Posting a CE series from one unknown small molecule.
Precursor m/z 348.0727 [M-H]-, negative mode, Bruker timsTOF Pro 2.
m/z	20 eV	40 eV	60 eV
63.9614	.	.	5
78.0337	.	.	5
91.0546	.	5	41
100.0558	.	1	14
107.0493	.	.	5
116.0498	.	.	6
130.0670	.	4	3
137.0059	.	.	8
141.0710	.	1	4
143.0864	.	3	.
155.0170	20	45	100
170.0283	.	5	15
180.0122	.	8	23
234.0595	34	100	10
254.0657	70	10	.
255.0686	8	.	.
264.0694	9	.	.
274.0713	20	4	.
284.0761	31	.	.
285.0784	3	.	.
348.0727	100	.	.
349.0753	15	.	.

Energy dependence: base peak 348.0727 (C14H16F2NO5S-) at low CE -> 155.0170 (C7H7O2S-) at high CE.
fragments: 284.0761 C13H15FNO3S-, 274.0713 C12H14F2NO2S-, 254.0657 C12H13FNO2S-, 234.0595 C12H12NO2S-, 180.0122 C8H6NO2S-, 170.0283 C7H8NO2S-, 155.0170 C7H7O2S-, 100.0558 C5H7FN-
formula: C14H17F2NO5S
smiles: Cc1c(C(=O)O)cccc1S(=O)(=O)N1CCC(F)(F)C(CO)C1
